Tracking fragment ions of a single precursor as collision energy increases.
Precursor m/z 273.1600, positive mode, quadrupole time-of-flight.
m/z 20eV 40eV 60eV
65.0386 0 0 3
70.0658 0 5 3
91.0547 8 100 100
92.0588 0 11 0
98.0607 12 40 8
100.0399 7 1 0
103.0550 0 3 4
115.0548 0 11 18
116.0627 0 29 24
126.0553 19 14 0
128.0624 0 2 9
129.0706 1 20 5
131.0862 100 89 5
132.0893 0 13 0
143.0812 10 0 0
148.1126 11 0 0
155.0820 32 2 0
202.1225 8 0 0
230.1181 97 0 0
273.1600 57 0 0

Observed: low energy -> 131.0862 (C10H11+) base peak; high energy -> 91.0547 (C7H7+) base peak.
1. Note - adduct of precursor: [M+H]+
2. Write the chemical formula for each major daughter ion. 230.1181 C14H16NO2+, 155.0820 C7H11N2O2+, 148.1126 C10H14N+, 131.0862 C10H11+, 129.0706 C10H9+, 126.0553 C6H8NO2+, 116.0627 C9H8+, 115.0548 C9H7+
3. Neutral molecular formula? C16H20N2O2
4. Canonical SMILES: CN1CC(C(=O)NCC2CC2c2ccccc2)CC1=O
